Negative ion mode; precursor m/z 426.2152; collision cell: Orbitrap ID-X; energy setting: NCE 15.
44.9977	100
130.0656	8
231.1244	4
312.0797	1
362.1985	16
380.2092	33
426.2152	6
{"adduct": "[M+HCOO]-", "neutral_mass": "381.2165", "candidate_formulas": "C18H36FNO2S2 (-0.4 ppm), C21H27N5O2 (+1.4 ppm), C18H28FN5O3 (-1.6 ppm), C19H32N3O3P (-3.0 ppm), C20H32ClN3O2 (-3.4 ppm); 19 CHNOPSFCl formulas within 5 ppm", "formula": "C21H27N5O2", "fragments": "380.2092 C21H26N5O2-, 362.1985 C21H24N5O-, 231.1244 C12H15N4O-, 130.0656 C9H8N-", "rdbe": "11", "smiles": "CN1CCN(c2ccc(CNC(=O)NC3c4ccccc4CC3O)cn2)CC1"}
